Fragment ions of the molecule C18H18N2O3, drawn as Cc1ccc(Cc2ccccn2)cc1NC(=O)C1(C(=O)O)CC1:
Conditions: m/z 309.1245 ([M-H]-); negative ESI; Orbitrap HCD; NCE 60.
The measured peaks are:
mass = [41.9983, 55.0188, 67.0189, 169.0904, 195.0933, 197.1090, 223.0882, 247.1250, 265.1355];
height = [5, 2, 3, 3, 16, 100, 5, 29, 4];
annotation = ["CNO-", "C3H3O-", "C4H3O-", "C12H11N-", "C13H11N2-", "C13H13N2-", "C14H11N2O-", "C17H15N2-", "C17H17N2O-"]
